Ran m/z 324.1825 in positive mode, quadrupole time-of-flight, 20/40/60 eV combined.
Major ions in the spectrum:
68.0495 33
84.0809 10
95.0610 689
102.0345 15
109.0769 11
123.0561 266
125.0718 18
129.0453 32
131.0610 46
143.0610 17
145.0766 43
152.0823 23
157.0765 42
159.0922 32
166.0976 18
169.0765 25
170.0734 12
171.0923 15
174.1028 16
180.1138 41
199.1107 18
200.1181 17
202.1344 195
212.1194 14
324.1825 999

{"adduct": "[M+H]+", "neutral_mass": "323.1746", "precursor_ion": "C18H22N5O+", "formula": "C18H21N5O", "rdbe": "11", "smiles": "Cc1cnn(CC(=O)N2CCCN(c3ccc(C#N)cc3)CC2)c1"}
